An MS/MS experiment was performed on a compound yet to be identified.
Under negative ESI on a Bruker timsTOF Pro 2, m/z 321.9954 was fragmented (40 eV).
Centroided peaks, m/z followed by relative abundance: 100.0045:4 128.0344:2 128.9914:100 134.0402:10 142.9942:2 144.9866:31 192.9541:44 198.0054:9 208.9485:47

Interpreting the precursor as [M-H]- gives M = 321.9954 + 1.0073, i.e. 323.0027 Da.
Taking C11H11ClFNO5S from the 83 candidates at 10 ppm (-1.2 ppm error, RDBE 6).
Observed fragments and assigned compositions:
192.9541 C6H3ClFO2S-, loss of C5H7NO3
128.9914 C6H3ClF-, loss of C5H7NO5S
100.0045 C3H2NO3-, loss of C8H8ClFO2S
Substructures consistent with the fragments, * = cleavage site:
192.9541 *S(=O)(=O)c1ccc(F)cc1Cl
128.9914 *c1ccc(F)cc1Cl
The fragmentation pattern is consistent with O=C(O)C1COCCN1S(=O)(=O)c1ccc(F)cc1Cl, formula C11H11ClFNO5S.
